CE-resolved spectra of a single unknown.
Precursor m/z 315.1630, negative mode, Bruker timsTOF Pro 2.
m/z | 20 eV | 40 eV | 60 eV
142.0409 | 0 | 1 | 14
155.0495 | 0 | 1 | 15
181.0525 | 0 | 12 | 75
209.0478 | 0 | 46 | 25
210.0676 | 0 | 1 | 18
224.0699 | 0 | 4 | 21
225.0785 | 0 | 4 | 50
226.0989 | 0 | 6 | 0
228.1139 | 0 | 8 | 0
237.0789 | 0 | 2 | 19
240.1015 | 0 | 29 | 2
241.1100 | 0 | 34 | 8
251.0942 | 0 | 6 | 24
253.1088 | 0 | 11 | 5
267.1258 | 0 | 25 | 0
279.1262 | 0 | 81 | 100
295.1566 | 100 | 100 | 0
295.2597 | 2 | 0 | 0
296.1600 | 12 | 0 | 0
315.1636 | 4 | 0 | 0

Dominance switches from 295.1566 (C17H19N4O-) to 279.1262 (C16H15N4O-) across the collision energy range.
- How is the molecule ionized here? [M-H]-
- Annotated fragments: 295.1566 C17H19N4O-; 279.1262 C16H15N4O-; 267.1258 C15H15N4O-; 253.1088 C14H13N4O-; 251.0942 C14H11N4O-; 241.1100 C13H13N4O-; 240.1015 C13H12N4O-; 237.0789 C13H9N4O-
- Deduce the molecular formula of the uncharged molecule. C17H21FN4O
- Write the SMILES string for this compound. CC(C)c1cc(C(=O)Nc2c(F)cccc2N2CCCC2)n[nH]1
